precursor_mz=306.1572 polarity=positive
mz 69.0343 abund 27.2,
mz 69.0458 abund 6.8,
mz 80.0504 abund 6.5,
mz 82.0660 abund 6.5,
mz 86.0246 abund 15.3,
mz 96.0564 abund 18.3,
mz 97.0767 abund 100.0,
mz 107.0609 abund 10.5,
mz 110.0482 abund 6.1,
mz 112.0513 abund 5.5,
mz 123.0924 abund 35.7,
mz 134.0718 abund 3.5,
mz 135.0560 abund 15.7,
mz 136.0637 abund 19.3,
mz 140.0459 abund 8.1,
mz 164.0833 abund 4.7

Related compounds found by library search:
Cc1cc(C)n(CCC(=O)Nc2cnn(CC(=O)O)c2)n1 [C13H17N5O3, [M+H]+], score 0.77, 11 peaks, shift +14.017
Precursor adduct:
[M+H]+
Candidate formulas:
C14H19N5O3 (+3.7 ppm), C8H21F2N5O5 (-3.8 ppm), C19H19N3O (-9.5 ppm); 20 CHNOPSFCl formulas within 10 ppm
Top-ranked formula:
C14H19N5O3
Precursor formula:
C14H20N5O3+
Enter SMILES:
Cc1cc(C)n(C(C)CC(=O)Nc2cnn(CC(=O)O)c2)n1
Compound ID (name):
2-{4-[3-(3,5-dimethyl-1H-pyrazol-1-yl)butanamido]-1H-pyrazol-1-yl}acetic acid
MS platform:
Bruker timsTOF Pro 2
Collision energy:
60 eV
CCS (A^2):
175.1
